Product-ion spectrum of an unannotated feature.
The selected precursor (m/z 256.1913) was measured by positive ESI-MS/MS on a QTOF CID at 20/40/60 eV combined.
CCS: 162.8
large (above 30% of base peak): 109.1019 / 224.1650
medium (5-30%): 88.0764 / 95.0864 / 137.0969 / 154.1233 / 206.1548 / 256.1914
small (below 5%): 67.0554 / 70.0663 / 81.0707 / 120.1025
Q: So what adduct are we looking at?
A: [M+H]+
Q: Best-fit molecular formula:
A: C14H25NO3
Q: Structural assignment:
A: COC(C)(CO)CNC(=O)CC1CC2CCC1C2
